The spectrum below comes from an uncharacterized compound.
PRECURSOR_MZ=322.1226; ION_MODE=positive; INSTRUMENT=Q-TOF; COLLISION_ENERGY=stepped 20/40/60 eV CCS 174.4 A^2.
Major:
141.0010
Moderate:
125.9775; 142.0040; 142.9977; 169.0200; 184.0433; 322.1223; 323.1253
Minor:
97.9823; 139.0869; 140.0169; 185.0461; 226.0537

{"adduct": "[M+H]+", "neutral_mass": "321.1147", "precursor_ion": "C15H20N3O3S+", "fragments": "226.0537 C10H12NO3S+; 184.0433 C8H10NO2S+; 169.0200 C7H7NO2S+; 141.0010 C6H5O2S+; 139.0869 C7H11N2O+", "formula": "C15H19N3O3S", "rdbe": "8", "groups": "amide, methoxy, morpholine, thiophene, pyrazole", "smiles": "c1(C)[nH]nc(C)c1C1COCCN1C(=O)c1sccc1OC"}
